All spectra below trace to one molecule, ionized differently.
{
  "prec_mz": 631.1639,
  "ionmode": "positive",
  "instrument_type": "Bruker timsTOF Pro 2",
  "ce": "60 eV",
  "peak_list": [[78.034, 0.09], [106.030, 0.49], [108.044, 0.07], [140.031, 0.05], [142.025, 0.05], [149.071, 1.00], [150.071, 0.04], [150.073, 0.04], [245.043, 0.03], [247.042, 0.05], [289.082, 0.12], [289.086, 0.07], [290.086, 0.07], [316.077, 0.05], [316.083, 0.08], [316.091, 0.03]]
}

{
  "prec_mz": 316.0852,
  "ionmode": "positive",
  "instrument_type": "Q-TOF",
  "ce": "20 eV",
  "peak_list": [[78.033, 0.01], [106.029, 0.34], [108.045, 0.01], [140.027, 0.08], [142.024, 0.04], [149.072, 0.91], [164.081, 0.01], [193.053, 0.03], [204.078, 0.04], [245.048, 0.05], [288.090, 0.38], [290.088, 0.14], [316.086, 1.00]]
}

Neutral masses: 315.0783 from 631.1639 as [2M+H]+, 315.0779 from 316.0852 as [M+H]+.
{"formula": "C16H14ClN3O2", "fragments": "from the [M+H]+ precursor, 288.090 C15H15ClN3O+; 245.048 C13H10ClN2O+; 149.072 C8H9N2O+; 140.027 C7H7ClN+; 106.029 C6H4NO+", "smiles": "c1cncc(C(=O)N2CCNC(=O)C2c2ccccc2Cl)c1"}
